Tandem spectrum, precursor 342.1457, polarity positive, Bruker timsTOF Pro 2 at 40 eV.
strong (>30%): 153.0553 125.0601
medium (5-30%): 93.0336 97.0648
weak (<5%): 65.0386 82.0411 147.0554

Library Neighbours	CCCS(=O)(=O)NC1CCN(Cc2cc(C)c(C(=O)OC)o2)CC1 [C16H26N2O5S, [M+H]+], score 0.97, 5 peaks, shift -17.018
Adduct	[M+H]+
Neutral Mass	341.1376
Formula	C18H19N3O4
Precursor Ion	C18H20N3O4+
Fragments	153.0553 C8H9O3+, 125.0601 C7H9O2+, 97.0648 C6H9O+, 93.0336 C6H5O+
Smiles	COC(=O)c1oc(CN(C)Cc2nc3ccccc3c(=O)[nH]2)cc1C
